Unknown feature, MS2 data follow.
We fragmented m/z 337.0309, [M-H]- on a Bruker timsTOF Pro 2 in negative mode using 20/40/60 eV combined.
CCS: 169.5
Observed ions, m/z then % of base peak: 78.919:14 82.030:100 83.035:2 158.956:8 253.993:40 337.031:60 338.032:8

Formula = C13H15BrN4O2
Smiles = Cc1cc(C2CCCN2C(=O)c2[nH]nc(C)c2Br)no1
